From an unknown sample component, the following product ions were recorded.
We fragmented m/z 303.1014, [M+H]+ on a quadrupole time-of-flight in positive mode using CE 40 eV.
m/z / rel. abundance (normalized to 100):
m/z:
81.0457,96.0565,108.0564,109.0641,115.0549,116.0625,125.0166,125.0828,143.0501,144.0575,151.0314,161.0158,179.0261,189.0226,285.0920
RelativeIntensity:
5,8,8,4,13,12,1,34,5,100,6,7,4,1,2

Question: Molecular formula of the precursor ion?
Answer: C15H16ClN4O+
Question: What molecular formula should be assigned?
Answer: C15H15ClN4O
Question: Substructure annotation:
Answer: amide, aniline nitrogen, benzene ring, pyrimidine, aryl chloride
Question: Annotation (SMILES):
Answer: Nc1ccnc(CNC(=O)C2CC2c2cccc(Cl)c2)n1
